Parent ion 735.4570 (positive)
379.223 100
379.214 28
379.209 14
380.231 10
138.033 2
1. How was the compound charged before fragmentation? [2M+Na]+
2. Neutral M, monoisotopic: 356.2325
3. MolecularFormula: C19H28N6O
4. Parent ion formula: C38H56N12NaO2+
5. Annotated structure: CC(CCn1cccn1)NC1CCC(=O)N(C2CC2)C1c1nccn1C
6. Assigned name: (5R,6R)-1-cyclopropyl-6-(1-methyl-1H-imidazol-2-yl)-5-{[4-(1H-pyrazol-1-yl)butan-2-yl]amino}piperidin-2-one
7. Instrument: Bruker timsTOF Pro 2
8. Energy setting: 40 eV
9. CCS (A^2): 270.1
